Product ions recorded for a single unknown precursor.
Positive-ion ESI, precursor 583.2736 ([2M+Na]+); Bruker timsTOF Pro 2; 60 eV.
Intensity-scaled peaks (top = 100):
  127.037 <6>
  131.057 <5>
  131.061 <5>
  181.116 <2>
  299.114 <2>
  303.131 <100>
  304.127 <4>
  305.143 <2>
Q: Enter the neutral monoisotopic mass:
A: 280.1423
Q: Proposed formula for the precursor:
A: C28H40N4NaO8+
Q: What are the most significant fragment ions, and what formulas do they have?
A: 303.131 C14H20N2NaO4+; 131.061 C8H7N2+
Q: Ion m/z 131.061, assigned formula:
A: C8H7N2+
Q: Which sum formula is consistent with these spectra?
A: C14H20N2O4
Q: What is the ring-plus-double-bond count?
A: 6
Q: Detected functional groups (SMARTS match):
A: ester; amide; methoxy
Q: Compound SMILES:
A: COC(=O)c1ncoc1CNC(=O)CC1(C)CCCC1
